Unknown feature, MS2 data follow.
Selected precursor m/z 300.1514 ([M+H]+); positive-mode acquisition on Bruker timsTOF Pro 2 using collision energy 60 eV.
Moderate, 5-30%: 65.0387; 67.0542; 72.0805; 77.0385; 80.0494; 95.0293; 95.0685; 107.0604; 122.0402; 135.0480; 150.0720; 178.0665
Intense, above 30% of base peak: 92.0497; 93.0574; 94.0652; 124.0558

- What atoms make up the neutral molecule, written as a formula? C17H18FN3O
- Annotated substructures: lactam; tertiary amine; benzene ring; pyridine; aryl fluoride
- Which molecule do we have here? 1-(2-fluorophenyl)-3-{methyl[(pyridin-3-yl)methyl]amino}pyrrolidin-2-one
- In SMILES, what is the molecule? CN(Cc1cccnc1)C1CCN(c2ccccc2F)C1=O
